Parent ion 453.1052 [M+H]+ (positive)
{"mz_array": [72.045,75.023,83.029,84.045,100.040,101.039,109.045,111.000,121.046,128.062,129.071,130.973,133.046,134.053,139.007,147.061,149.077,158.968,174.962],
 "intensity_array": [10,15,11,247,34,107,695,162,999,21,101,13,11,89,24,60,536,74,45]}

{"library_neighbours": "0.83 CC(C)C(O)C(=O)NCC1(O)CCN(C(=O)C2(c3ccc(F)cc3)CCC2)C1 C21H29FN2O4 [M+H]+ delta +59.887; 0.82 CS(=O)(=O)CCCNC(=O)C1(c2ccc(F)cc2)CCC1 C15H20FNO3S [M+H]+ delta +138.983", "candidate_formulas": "C30H16N2OS (-0.9 ppm), C21H22ClFN2O4S (+1.4 ppm), C19H18F6N2O2S (-3.1 ppm), C21H24O7S2 (+3.5 ppm); 359 CHNOPSFCl formulas within 10 ppm", "formula": "C21H22ClFN2O4S", "fragments": "149.077 C10H10F+; 147.061 C10H8F+; 134.053 C9H7F+; 121.046 C8H6F+; 109.045 C7H6F+; 100.040 C4H6NO2+; 84.045 C4H6NO+", "rdbe": "11", "smiles": "O=C(NC1(c2ccc(F)cc2)CCC1)C1CN(S(=O)(=O)c2ccccc2Cl)CCO1", "instrument": "Bruker timsTOF Pro 2", "collision_energy": "60 eV", "ccs": "199.2"}
